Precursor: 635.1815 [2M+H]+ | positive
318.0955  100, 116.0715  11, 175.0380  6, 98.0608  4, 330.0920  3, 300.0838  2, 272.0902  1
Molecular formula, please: C14H14F3NO4
What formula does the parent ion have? C28H29F6N2O8+
Assigned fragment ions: 116.0715 C5H10NO2+, 98.0608 C5H8NO+
Translate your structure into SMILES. O=C(O)C1CCN(C(=O)Cc2ccc(OC(F)(F)F)cc2)C1
Instrument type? Bruker timsTOF Pro 2
Collision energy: stepped 20/40/60 eV
Collision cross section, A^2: 233.1
